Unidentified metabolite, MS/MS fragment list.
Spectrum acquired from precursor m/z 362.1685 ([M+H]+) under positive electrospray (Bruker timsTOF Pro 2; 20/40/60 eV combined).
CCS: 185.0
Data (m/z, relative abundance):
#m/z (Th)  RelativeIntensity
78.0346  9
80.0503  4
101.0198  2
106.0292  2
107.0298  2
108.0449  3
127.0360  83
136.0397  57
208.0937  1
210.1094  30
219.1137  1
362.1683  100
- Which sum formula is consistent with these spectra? C19H21F2N3O2
- Compound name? N-{1-[(3,4-difluorophenyl)methyl]piperidin-4-yl}-2-methoxypyridine-3-carboxamide
- Structure, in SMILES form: COc1ncccc1C(=O)NC1CCN(Cc2ccc(F)c(F)c2)CC1
